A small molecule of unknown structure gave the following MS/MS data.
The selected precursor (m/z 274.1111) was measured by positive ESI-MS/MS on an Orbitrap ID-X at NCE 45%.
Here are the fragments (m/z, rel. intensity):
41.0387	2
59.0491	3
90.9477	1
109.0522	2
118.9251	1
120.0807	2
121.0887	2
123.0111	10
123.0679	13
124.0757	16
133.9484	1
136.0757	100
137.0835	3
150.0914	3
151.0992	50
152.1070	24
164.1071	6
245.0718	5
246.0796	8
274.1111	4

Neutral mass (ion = [M+H]+): 274.1111 - 1.0073 = 273.1038 Da.
Q: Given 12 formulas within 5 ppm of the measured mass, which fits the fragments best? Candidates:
C10H13F2N5O2 +0.3 ppm, 99%
C12H19NO4S +1.3 ppm, 99%
C11H17FN3O2P -1.5 ppm, 94%
Fragments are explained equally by C12H19NO4S and C10H13F2N5O2; identified formula C12H19NO4S (+1.3 ppm, RDBE 4).
Observed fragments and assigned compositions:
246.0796 C10H16NO4S+, loss of ethylene (C2H4)
152.1070 C9H14NO+, loss of C3H6O3S
151.0992 C9H13NO+, loss of C3H7O3S
136.0757 C8H10NO+, loss of C4H10O3S
124.0757 C7H10NO+, loss of C5H10O3S
123.0679 C7H9NO+, loss of C5H11O3S
123.0111 C3H7O3S+, loss of C9H13NO
Which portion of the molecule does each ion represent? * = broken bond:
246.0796 *N(CCCS(=O)(=O)O)c1cccc(OC)c1
152.1070 *N(CC)c1cccc(OC)c1
151.0992 *N(CC)c1cccc(OC)c1
124.0757 *N(*)c1cccc(OC)c1
We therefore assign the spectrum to CCN(CCCS(=O)(=O)O)c1cccc(OC)c1, a compound of formula C12H19NO4S.
Isomeric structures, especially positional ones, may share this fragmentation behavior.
